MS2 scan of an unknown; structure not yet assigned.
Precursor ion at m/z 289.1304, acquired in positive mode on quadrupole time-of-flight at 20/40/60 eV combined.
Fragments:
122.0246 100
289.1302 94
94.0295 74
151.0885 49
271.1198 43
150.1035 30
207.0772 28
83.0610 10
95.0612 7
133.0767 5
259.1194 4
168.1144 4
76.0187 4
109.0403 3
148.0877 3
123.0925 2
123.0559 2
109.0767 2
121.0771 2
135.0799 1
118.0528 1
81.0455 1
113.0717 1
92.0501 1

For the [M+H]+ case the neutral comes to 289.1304 - 1.0073 = 288.1231 Da.
With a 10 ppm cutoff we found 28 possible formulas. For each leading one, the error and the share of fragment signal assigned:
C11H17FN4O4 -0.9 ppm, 93%
C12H21N2O4P -2.7 ppm, 91%
C14H16N4O3 +3.1 ppm, 100%
C9H17ClN8O +6.0 ppm, 100%
C8H17N8O2P +6.6 ppm, 100%
Rather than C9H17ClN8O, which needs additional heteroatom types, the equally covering C14H16N4O3 is selected (+3.1 ppm, RDBE 9).
Main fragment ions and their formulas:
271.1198 C14H15N4O2+, loss of water (H2O)
207.0772 C10H11N2O3+, loss of C4H6N2
151.0885 C8H11N2O+, loss of C6H6N2O2
150.1035 C8H12N3+, loss of C6H5NO3
122.0246 C6H4NO2+, loss of C8H13N3O
94.0295 C5H4NO+, loss of C9H13N3O2
83.0610 C4H7N2+, loss of C10H10N2O3
Final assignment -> 5-hydroxy-N-[(2S,3S)-2-(1-methyl-1H-pyrazol-5-yl)oxolan-3-yl]pyridine-3-carboxamide, C14H16N4O3, Cn1nccc1C1OCCC1NC(=O)c1cncc(O)c1
